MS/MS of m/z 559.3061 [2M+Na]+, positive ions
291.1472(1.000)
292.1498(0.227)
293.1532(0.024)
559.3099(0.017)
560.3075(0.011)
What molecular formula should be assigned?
C17H20N2O
Instrument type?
Bruker timsTOF Pro 2
Collision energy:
20/40/60 eV combined
CCS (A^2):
248.3
